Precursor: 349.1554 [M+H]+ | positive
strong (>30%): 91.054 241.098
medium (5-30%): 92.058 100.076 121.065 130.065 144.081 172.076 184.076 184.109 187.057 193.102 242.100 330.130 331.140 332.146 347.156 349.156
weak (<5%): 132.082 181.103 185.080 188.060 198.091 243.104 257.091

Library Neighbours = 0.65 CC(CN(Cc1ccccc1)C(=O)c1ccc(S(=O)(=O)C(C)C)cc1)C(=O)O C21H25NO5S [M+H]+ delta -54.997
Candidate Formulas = C10H25FN4O6S (+0.7 ppm), C21H20N2O3 (+2.1 ppm), C12H27F2N2O3PS (+9.5 ppm); 69 CHNOPSFCl formulas within 10 ppm
Formula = C21H20N2O3
Diagnostic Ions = 91.054 = benzyl/tropylium
Groups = amide; benzene ring; pyridine
Smiles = O=C(NCc1cccc(COCc2ccccc2)c1)c1cc[nH]c(=O)c1
Instrument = Bruker timsTOF Pro 2
Collision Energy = 20 eV
Ccs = 176.6
